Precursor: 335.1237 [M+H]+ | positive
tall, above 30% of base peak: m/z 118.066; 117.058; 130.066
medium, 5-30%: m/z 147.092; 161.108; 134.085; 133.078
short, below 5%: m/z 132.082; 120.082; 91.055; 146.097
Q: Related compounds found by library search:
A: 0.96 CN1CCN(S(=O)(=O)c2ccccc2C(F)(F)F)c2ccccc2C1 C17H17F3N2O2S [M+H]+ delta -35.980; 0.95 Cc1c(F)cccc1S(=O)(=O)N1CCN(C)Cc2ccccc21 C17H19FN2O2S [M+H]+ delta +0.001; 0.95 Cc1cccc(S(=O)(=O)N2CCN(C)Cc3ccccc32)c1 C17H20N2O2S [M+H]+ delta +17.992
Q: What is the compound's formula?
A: C17H19FN2O2S
Q: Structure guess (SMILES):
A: Cc1cccc(S(=O)(=O)N2CCN(C)Cc3ccccc32)c1F
Q: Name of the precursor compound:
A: 1-(2-fluoro-3-methylbenzenesulfonyl)-4-methyl-2,3,4,5-tetrahydro-1H-1,4-benzodiazepine
Q: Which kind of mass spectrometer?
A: Bruker timsTOF Pro 2
Q: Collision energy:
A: 40 eV
